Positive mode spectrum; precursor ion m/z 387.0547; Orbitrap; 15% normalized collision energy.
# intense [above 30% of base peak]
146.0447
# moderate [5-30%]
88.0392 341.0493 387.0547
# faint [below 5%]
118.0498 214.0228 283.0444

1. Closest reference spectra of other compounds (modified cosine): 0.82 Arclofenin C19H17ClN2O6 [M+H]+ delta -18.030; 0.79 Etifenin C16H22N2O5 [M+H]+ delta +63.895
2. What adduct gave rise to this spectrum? [M+H]+
3. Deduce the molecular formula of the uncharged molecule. C15H19BrN2O5
4. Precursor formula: C15H20BrN2O5+
5. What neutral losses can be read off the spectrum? CH2O2 (formic acid (or H2O + CO)) to 341.0493
6. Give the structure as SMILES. Cc1cc(C)c(NC(=O)CN(CC(=O)O)CC(=O)O)c(C)c1Br
7. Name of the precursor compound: Mebrofenin
